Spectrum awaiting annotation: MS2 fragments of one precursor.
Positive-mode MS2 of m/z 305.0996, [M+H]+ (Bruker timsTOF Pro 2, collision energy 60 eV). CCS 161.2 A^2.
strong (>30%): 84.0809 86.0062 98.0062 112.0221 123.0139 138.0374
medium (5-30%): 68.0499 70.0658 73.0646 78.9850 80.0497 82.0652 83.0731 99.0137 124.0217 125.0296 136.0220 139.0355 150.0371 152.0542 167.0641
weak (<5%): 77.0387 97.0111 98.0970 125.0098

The [M+H]+ assignment implies a neutral mass of 305.0996 - 1.0073 = 304.0923 Da.
Neutral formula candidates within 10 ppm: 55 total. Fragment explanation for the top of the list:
C10H14F2N6OS +1.8 ppm, 97%
C12H20N2O3S2 +2.6 ppm, 100%
C10H17FN6S2 -5.6 ppm, 96%
With C12H20N2O3S2, the peak at m/z 78.9850 becomes CH3O2S+; with C10H14F2N6OS it stays unassigned.
With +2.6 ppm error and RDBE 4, C12H20N2O3S2 fits the fragments better than the alternatives.
How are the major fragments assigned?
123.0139 C6H5NS+, loss of C6H16NO3S
112.0221 C5H6NS+, loss of C7H15NO3S
98.0062 C4H4NS+, loss of C8H17NO3S
86.0062 C3H4NS+, loss of C9H17NO3S
84.0809 C5H10N+, loss of C7H11NO3S2; tetrahydropyridinium (piperidine type)
The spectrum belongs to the C12H20N2O3S2 compound CC(CS(=O)(=O)N1CCCCC1c1nccs1)OC.
